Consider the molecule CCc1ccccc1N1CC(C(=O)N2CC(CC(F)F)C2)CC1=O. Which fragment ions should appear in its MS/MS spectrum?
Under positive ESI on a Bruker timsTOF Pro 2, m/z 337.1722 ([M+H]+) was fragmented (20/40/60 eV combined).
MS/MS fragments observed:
[91.055:2] "C7H7+"
[118.066:16]
[119.074:57]
[134.097:100]
[204.084:13] "C9H12F2NO2+"
[337.172:39] "C18H23F2N2O2+"
